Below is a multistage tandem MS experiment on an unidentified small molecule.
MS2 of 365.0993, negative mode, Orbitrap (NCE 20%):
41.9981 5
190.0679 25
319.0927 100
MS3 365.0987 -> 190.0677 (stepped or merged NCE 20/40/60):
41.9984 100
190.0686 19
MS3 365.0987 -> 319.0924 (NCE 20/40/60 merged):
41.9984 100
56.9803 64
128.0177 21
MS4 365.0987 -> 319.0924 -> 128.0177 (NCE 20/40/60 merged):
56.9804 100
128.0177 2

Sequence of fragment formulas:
C14H19F2N2O5S- -(CH2O2)-> C13H17F2N2O3S- -(C8H11F2NO2)-> C5H6NOS-
Q: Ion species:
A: [M+HCOO]-
Q: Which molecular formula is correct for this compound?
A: C13H18F2N2O3S
Q: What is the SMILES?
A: C1CC(O)(CNC(=O)c2cnc(COC)s2)CCC1(F)F
